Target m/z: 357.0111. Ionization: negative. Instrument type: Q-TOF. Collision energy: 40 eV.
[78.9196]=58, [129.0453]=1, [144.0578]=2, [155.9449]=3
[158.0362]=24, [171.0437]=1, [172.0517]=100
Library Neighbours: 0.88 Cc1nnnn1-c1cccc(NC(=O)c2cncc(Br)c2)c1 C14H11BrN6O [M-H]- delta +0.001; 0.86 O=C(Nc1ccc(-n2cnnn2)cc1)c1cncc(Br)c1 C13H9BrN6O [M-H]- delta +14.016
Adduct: [M-H]-
Formula: C14H11BrN6O
Diagnostic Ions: 78.9196 = bromide
Smiles: Cc1ccc(NC(=O)c2cncc(Br)c2)cc1-n1cnnn1
